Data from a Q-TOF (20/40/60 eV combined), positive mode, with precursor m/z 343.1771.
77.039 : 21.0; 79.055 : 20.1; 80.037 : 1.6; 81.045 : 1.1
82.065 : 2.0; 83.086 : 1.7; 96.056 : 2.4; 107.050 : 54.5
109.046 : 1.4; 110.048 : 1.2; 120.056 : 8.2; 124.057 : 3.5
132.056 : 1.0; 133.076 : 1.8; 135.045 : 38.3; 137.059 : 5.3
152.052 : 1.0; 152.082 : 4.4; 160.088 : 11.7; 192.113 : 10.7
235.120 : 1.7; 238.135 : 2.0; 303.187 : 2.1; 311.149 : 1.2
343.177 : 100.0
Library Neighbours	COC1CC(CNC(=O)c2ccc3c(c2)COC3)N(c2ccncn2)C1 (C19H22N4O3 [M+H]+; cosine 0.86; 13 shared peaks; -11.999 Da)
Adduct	[M+H]+
Formula	C18H22N4O3
Fragments	192.113 C10H14N3O+; 160.088 C9H10N3+; 137.059 C8H9O2+; 135.045 C8H7O2+; 120.056 C6H6N3+; 107.050 C7H7O+; 79.055 C6H7+; 77.039 C6H5+
Smiles	COC1CC(CNC(=O)c2ccoc2C2CC2)N(c2ccncn2)C1
